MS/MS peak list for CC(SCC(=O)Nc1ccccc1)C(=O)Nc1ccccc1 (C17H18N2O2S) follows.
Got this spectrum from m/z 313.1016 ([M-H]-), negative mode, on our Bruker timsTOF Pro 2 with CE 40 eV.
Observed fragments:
71.968 7
72.976 12
92.051 99
109.012 5
116.051 5
131.038 9
136.023 6
144.046 100
163.010 17
165.026 32
178.034 60
186.056 44
Ion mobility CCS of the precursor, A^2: 174.9
